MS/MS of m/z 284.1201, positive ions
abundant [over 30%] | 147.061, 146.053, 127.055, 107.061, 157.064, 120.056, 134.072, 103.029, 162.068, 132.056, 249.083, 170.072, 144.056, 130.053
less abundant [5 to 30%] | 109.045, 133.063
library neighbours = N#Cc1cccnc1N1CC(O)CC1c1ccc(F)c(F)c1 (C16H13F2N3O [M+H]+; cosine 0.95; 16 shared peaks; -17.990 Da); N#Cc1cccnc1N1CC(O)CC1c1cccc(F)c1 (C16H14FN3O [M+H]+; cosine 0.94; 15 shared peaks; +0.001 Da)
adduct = [M+H]+
formula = C16H14FN3O
smiles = N#Cc1cccnc1N1CC(O)CC1c1ccc(F)cc1
instrument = Bruker timsTOF Pro 2
collision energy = 40 eV
ccs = 163.4
